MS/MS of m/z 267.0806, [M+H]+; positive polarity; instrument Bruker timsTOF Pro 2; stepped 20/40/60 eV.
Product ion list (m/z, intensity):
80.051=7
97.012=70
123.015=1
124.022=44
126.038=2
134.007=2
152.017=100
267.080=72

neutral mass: 266.0725
precursor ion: C12H15N2O3S+
fragments: 152.017 C7H6NOS+, 124.022 C6H6NS+, 80.051 C5H6N+
formula: C12H14N2O3S
rdbe: 7
groups: carboxylic acid; amide; thiazole
smiles: O=C(O)CN(C(=O)c1scnc1C1CC1)C1CC1
